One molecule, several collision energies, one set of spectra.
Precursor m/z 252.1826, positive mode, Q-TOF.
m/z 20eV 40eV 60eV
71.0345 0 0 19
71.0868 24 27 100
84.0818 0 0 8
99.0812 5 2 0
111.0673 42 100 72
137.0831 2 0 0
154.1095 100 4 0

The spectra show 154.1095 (C6H12N5+) as the strongest signal at low energy, with 71.0868 (C5H11+) taking its place at high energy.
{"adduct": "[M+H]+", "formula": "C12H21N5O", "smiles": "n1nnc(C(C)NC(=O)C(CC)CC)n1C1CC1"}
